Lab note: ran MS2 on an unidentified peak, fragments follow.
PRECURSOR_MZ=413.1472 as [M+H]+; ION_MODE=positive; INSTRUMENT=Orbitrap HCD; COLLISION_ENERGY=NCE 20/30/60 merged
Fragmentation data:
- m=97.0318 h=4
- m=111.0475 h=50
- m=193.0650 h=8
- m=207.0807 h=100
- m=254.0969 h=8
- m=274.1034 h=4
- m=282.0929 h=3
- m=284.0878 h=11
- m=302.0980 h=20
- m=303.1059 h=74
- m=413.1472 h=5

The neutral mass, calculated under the [M+H]+ assumption, is 413.1472 - 1.0073 = 412.1399 Da.
Filtering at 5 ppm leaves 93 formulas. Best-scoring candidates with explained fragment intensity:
C14H21F4N6O2P -0.1 ppm, 97%
C23H19F3N2O2 +0.1 ppm, 96%
C13H17F5N8O2 +1.1 ppm, 100%
C26H18F2N2O +2.9 ppm, 100%
Fragment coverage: C26H18F2N2O equals C13H17F5N8O2. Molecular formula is C26H18F2N2O (+2.9 ppm, RDBE 18).
Identify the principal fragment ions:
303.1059 C20H14FNO+, loss of C6H5FN
302.0980 C20H13FNO+, loss of C6H6FN
254.0969 C19H12N+, loss of C7H7F2NO
207.0807 C15H11O+, loss of C11H8F2N2
193.0650 C14H9O+, loss of C12H10F2N2
111.0475 C6H6FN+, loss of C20H13FNO
97.0318 C5H4FN+, loss of C21H15FNO
Each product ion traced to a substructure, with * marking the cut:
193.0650 *C1(*)c2ccccc2C(=O)c2ccccc21
Conclusion: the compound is O=C1c2ccccc2C(Cc2ccnc(F)c2)(Cc2ccnc(F)c2)c2ccccc21, formula C26H18F2N2O.
Classification: Benzenoids > Anthracenes
